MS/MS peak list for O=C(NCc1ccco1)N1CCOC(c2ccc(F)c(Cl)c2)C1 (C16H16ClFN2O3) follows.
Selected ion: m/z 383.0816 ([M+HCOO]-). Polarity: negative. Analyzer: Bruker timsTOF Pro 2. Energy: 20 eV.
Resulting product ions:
171.0019 17 C8H5ClFO-
214.0439 100 C10H10ClFNO-
337.0734 32 C16H15ClFN2O3-
Ion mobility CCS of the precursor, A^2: 188.4
